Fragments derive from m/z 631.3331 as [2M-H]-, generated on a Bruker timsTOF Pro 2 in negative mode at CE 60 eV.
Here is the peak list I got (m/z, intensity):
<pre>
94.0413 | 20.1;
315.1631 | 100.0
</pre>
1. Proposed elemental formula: C17H21FN4O
2. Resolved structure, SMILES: CC(NC(=O)C1(c2ccc(F)cc2)CCCCC1)c1nc[nH]n1
